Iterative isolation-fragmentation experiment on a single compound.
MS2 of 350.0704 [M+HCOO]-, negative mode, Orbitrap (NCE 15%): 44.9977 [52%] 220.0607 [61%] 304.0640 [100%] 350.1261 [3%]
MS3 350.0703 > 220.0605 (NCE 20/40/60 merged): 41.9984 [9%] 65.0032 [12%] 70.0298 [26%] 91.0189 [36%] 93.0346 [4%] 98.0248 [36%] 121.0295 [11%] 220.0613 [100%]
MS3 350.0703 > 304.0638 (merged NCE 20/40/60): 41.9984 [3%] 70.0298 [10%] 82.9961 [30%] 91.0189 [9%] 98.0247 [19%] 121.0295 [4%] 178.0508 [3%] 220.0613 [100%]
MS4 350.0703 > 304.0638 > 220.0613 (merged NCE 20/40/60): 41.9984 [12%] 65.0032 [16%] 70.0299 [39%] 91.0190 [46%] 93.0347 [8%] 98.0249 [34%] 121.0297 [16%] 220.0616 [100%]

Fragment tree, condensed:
C16H16NO6S- -(C5H6O2S)-> C11H10NO4-
C16H16NO6S- -(CH2O2)-> C15H14NO4S- -(C4H4S)-> C11H10NO4-
formula	C15H15NO4S
smiles	CC(O)(CNC(=O)c1ccc2c(c1)OCO2)c1cccs1
